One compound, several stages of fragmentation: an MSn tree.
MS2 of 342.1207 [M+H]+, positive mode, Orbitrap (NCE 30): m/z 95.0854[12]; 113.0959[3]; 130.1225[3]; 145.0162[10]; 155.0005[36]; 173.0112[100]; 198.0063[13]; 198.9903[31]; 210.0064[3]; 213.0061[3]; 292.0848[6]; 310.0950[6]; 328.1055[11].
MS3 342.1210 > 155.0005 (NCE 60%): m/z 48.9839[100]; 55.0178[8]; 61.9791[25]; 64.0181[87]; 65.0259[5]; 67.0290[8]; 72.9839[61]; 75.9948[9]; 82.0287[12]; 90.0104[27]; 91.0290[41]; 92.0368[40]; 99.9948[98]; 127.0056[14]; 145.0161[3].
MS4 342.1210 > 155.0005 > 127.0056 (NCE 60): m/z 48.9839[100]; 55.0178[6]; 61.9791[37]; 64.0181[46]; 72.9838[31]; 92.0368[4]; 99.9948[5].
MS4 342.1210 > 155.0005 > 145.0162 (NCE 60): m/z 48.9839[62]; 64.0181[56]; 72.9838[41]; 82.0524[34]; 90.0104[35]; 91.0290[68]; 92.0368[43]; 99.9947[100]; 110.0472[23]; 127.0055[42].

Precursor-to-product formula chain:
C15H21ClN3O4+ -(C9H17NO3)-> C6H4ClN2O+ -(CO)-> C5H4ClN2+
Q: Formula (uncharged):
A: C15H20ClN3O4
Q: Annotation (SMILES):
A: COC(=O)c1ncc(NC(=O)NCC2CCCC(C)O2)cc1Cl
